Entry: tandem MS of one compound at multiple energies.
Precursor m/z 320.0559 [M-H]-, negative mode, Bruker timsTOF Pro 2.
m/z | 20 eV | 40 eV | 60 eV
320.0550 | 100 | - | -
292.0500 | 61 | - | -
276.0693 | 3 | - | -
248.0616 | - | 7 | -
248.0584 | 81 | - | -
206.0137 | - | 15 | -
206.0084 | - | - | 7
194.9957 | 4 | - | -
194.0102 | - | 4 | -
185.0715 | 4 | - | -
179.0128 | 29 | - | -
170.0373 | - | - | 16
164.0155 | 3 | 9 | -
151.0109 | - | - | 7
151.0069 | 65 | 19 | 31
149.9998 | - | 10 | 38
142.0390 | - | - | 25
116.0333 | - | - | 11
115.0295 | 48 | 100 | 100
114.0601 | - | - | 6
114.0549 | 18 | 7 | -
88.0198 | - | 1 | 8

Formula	C13H12ClN5O3
Smiles	O=C(O)C1CCN(C(=O)c2ccc(-n3cnnn3)cc2Cl)C1
